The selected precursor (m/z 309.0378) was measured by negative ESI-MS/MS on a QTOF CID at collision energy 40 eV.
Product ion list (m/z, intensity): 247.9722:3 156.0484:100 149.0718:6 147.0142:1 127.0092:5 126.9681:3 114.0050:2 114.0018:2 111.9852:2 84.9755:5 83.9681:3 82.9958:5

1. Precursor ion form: [M-H]-
2. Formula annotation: C13H14N2O3S2
3. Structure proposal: CCCN(CC(=O)O)C(=O)c1csc(-c2cccs2)n1
